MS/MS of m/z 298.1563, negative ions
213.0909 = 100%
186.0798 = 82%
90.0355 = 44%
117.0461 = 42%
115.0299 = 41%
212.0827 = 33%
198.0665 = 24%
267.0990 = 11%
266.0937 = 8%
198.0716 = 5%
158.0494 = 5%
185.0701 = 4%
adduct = [M-H]-
formula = C17H21N3O2
precursor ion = C17H20N3O2-
smiles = c1ccc(-c2nc(CC)cc(=O)[nH]2)cc1NC(=O)C(C)(C)C
name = N-[3-(4-ethyl-6-oxo-1,6-dihydropyrimidin-2-yl)phenyl]-2,2-dimethylpropanamide
instrument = Bruker timsTOF Pro 2
collision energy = 60 eV
ccs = 187.2
